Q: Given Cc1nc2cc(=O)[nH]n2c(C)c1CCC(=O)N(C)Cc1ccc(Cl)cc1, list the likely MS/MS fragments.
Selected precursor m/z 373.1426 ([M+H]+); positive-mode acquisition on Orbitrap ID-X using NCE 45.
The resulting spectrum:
125.0152 ... 0.74 <C7H6Cl+>; 148.0870 ... 0.03 <C8H10N3+>; 176.0821 ... 1.00 <C9H10N3O+>; 178.0613 ... 0.03; 190.0978 ... 0.08 <C10H12N3O+>; 218.0928 ... 0.25 <C11H12N3O2+>; 373.1429 ... 0.02 <C19H22ClN4O2+>
